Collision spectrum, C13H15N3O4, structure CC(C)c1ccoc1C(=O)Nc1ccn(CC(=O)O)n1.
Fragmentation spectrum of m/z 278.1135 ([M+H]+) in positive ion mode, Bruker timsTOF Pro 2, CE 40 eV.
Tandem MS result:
# mid [5-30%]
91.0549 [C7H7+] 109.0291 109.0654 [C7H9O+] 119.0495 [C8H7O+] 137.0603 [C8H9O2+] 152.0458 [C6H6N3O2+] 260.1039 [C13H14N3O3+]
# high [>30%]
122.0353 [C5H4N3O+]
CCS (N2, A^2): 167.7
